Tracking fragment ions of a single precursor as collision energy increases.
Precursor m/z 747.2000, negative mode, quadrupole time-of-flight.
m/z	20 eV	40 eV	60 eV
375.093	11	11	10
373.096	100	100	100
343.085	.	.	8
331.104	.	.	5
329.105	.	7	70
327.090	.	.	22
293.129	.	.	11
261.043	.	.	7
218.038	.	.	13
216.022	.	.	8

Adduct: [2M-H]-
Fragments: 373.096 C19H18ClN2O4-, 293.129 C18H17N2O2-, 218.038 C12H9ClNO-
Formula: C19H19ClN2O4
Smiles: CC1(C(=O)O)CCN(C(=O)c2ccc(=O)n(Cc3ccccc3Cl)c2)C1
